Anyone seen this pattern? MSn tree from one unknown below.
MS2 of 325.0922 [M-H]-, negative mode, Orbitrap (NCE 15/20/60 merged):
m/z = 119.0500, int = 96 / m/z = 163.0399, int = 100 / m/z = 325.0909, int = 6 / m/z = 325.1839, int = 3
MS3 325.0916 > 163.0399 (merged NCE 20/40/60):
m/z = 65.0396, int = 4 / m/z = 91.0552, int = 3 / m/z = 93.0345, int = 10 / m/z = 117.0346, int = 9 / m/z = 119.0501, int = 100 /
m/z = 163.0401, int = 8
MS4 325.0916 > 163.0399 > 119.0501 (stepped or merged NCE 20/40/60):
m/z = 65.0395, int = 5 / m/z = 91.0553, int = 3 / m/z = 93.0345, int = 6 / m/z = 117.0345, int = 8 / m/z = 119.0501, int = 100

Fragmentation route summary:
C15H17O8- -(C6H10O5)-> C9H7O3- -(CO2)-> C8H7O-
{"formula": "C15H18O8", "smiles": "O=C(C=Cc1ccccc1O)OC1OC(CO)C(O)C(O)C1O"}
